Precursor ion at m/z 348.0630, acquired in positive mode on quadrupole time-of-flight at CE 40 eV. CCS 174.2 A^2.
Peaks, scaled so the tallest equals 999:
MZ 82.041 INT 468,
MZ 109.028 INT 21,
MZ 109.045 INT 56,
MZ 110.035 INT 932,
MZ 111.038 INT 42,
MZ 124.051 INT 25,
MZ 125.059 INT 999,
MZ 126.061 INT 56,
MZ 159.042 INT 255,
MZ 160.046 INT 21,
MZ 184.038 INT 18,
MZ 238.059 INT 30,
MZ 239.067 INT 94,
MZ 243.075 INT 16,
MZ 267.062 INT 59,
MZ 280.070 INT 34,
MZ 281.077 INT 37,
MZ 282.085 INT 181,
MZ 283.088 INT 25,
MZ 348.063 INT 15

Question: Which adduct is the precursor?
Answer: [M+H]+
Question: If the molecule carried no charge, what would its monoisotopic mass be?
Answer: 347.0551
Question: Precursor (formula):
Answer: C13H13F3N3O3S+
Question: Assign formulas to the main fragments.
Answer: 159.042 C8H6F3+; 110.035 C4H4N3O+
Question: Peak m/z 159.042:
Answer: C8H6F3+
Question: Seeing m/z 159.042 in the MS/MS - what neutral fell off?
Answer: C5H7N3O3S
Question: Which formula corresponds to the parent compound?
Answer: C13H12F3N3O3S
Question: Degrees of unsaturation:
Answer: 8
Question: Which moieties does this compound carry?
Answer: methoxy, aniline nitrogen, sulfonamide, benzene ring, pyrimidine, trifluoromethyl
Question: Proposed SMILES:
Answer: COc1cnc(NS(=O)(=O)c2ccc(C(F)(F)F)cc2C)nc1
